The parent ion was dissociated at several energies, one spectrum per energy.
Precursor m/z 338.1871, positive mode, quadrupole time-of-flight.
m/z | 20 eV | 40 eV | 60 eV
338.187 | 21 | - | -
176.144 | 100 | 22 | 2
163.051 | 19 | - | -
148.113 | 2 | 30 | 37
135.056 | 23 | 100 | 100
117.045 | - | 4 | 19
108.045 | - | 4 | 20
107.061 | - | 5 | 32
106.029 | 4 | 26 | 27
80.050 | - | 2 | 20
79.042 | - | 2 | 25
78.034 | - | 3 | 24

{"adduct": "[M+H-NH3]+", "fragments": "176.144 C12H18N+, 148.113 C10H14N+, 117.045 C7H5N2+, 108.045 C6H6NO+, 107.061 C6H7N2+, 106.029 C6H4NO+, 80.050 C5H6N+, 79.042 C5H5N+", "formula": "C20H26N4O2", "smiles": "Cc1ccc(OCC(=O)N2CCCC2c2ccc(N(C)C)nn2)cc1C"}
